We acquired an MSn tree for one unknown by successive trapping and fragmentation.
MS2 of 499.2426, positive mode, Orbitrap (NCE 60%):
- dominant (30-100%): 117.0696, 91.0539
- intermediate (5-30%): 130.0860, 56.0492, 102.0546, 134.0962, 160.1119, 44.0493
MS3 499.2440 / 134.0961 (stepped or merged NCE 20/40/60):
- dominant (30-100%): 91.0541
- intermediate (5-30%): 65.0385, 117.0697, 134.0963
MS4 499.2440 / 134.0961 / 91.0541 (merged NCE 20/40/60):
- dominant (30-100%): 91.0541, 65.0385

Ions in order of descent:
C27H35N2O7+, minus C18H23NO7 gives C9H12N+, minus C2H5N gives C7H7+
{"adduct": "[M+H]+", "formula": "C27H34N2O7", "class": "Carboxylic acids and derivatives / Amino acids, peptides, and analogues", "name": "Moexipril", "smiles": "CCOC(=O)C(CCc1ccccc1)NC(C)C(=O)N1Cc2cc(OC)c(OC)cc2CC1C(=O)O"}
